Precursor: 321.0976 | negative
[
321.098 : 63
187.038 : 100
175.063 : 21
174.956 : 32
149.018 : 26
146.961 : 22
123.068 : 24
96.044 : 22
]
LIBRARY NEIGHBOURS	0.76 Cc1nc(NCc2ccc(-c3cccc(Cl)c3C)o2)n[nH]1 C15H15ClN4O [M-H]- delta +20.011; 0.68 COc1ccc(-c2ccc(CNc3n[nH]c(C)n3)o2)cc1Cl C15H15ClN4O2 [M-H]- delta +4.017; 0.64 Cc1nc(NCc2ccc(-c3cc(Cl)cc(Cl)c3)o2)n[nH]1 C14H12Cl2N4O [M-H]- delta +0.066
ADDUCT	[M-H]-
NEUTRAL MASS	322.1041
CANDIDATE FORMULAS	C11H19ClN4O5 (+1.5 ppm), C15H13F3N4O (+2.3 ppm), C7H20F2N6O2S2 (-2.6 ppm), C13H10N10O (+3.0 ppm); 34 CHNOPSFCl formulas within 5 ppm
FORMULA	C15H13F3N4O
FRAGMENTS	175.063 C8H7N4O-
RDBE	10
SMILES	Cc1nc(NCc2ccc(-c3cccc(C(F)(F)F)c3)o2)n[nH]1
INSTRUMENT	Orbitrap ID-X
COLLISION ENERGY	NCE 30%
